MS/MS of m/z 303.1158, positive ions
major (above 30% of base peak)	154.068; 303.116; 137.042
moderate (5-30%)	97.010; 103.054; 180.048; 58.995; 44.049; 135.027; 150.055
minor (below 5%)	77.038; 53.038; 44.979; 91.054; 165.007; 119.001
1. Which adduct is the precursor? [M+H]+
2. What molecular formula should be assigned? C16H18N2O2S
3. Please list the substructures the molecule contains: methoxy; urea; benzene ring; pyrrolidine; thiophene
4. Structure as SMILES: COc1cccc(NC(=O)N2CCC(c3cccs3)C2)c1
5. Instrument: Orbitrap ID-X, MSn scans merged into one pseudo-MS2
6. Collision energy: merged NCE 20/30/40/60
